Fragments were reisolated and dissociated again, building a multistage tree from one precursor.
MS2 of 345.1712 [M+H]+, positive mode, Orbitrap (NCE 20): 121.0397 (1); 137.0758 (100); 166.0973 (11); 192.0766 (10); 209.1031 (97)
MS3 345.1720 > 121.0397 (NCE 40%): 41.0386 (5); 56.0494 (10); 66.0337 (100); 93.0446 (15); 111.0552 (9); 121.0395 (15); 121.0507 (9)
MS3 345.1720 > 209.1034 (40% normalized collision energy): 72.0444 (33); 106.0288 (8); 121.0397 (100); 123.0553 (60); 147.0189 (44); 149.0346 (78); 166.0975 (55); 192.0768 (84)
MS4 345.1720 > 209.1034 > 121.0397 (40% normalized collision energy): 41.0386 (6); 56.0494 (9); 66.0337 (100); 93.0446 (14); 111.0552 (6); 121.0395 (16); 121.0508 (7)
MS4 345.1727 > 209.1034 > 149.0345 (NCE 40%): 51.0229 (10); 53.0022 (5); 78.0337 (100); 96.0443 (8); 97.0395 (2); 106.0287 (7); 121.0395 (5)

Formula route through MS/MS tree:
C18H22FN4O2+ -(C12H17FN2O)-> C6H5N2O+
C18H22FN4O2+ -(C9H9F)-> C9H13N4O2+ -(C3H8N2O)-> C6H5N2O+
C18H22FN4O2+ -(C9H9F)-> C9H13N4O2+ -(C2H8N2)-> C7H5N2O2+
1. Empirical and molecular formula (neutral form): C18H21FN4O2
2. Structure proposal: Cc1cc(F)ccc1C(C)NC(=O)Nc1ccc(C(=O)N(C)C)cn1
